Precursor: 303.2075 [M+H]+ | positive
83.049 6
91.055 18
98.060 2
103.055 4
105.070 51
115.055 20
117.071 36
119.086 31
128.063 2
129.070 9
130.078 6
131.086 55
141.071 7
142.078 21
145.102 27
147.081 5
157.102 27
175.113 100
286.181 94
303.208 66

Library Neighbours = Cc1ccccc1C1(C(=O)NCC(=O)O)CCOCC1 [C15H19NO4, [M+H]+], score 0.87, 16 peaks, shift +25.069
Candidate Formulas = C18H26N2O2 (+2.6 ppm), C8H24F2N8O2 (+4.0 ppm), C11H23FN8O (+7.7 ppm), C15H30N2O2S (-8.5 ppm); 11 CHNOPSFCl formulas within 10 ppm
Formula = C18H26N2O2
Fragments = 286.181 C18H24NO2+; 175.113 C12H15O+; 131.086 C10H11+; 117.071 C9H9+; 105.070 C8H9+
Smiles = Cc1ccccc1C1(C(=O)NCC2CC(N)C2)CCOCC1
Instrument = Bruker timsTOF Pro 2
Collision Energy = stepped 20/40/60 eV
Ccs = 171.0
